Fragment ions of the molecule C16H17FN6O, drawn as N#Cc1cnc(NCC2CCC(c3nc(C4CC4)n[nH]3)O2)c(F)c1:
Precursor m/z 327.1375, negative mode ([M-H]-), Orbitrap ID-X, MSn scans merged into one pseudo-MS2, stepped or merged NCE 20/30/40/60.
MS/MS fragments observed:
62.0036 14
65.0145 22 C3HN2-
89.0145 100 C5HN2-
103.0302 20 C6H3N2-
116.0255 29 C6H2N3-
121.0207 9 C6H2FN2-
131.0251 8 C7H3N2O-
136.0316 95 C6H3FN3-
148.0879 47 C8H10N3-
158.0359 60 C8H4N3O-
307.1312 36 C16H15N6O-
327.1382 8 C16H16FN6O-
